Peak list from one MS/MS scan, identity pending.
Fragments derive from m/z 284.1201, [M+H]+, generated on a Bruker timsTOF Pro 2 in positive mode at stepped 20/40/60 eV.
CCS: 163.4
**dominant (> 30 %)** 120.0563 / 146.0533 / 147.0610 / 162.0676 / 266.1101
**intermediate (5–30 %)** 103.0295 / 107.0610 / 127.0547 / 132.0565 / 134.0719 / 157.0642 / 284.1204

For [M+H]+ the neutral molecule weighs 284.1201 - 1.0073 = 283.1128.
Mass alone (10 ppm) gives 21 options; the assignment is C16H14FN3O, error +2.6 ppm, RDBE 11.
Main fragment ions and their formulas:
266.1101 C16H13FN3+, loss of water (H2O)
162.0676 C8H8N3O+, loss of C8H7F
147.0610 C10H8F+, loss of C6H7N3O
146.0533 C10H7F+, loss of C6H8N3O
127.0547 C10H7+, loss of C6H8FN3O
Observed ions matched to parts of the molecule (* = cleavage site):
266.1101 *C1CC(c2ccc(F)cc2)N(c2ncccc2C#N)C1
162.0676 *C(O)CN(*)c1ncccc1C#N
Compound: N#Cc1cccnc1N1CC(O)CC1c1ccc(F)cc1; Formula: C16H14FN3O
Exact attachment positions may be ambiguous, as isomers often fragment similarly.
